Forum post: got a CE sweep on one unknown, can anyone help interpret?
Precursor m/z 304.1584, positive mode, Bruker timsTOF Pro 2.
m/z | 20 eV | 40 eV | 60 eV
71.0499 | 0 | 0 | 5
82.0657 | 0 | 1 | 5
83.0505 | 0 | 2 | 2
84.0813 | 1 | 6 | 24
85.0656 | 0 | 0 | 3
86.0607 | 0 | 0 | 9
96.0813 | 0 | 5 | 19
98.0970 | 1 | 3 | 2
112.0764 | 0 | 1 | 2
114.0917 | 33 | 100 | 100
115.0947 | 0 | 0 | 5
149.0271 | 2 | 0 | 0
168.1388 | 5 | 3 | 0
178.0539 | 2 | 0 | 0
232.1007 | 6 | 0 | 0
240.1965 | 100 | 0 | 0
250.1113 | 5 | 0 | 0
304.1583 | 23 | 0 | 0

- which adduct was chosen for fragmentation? [M+H]+
- State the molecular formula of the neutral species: C14H25NO4S
- Putative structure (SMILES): O=S(=O)(CC1CCOC1)N1CCCC(OCC2CC2)C1
